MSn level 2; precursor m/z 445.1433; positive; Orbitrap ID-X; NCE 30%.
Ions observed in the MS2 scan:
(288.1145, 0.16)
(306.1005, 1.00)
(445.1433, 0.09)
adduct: [M+H]+
candidate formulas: C22H22ClFN4O3 (-1.0 ppm), C13H24F4N2O10 (-1.5 ppm), C21H14F2N10 (-2.4 ppm), C15H22ClFN10OS (-2.5 ppm); 139 CHNOPSFCl formulas within 5 ppm
formula: C22H22ClFN4O3
precursor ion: C22H23ClFN4O3+
smiles: O=C(CN1CCC2(CC1)NC(=O)N(Cc1ccc(Cl)cc1)C2=O)Nc1ccccc1F
